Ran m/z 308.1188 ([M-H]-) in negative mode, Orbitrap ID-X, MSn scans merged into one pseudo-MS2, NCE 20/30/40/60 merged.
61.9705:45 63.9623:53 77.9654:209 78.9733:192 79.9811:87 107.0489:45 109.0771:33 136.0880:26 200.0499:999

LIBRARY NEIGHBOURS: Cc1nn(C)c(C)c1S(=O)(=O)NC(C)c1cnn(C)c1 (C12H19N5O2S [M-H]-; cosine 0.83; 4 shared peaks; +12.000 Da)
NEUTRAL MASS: 309.1259
CANDIDATE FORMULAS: C13H19N5O2S (+0.4 ppm), C8H20ClN9S (+3.2 ppm), C8H14F3N9O (-4.1 ppm), C10H17F6N3O (-4.9 ppm); 17 CHNOPSFCl formulas within 5 ppm
FORMULA: C13H19N5O2S
SMILES: CCc1cc(CNS(=O)(=O)c2cn3c(n2)CCCC3)[nH]n1
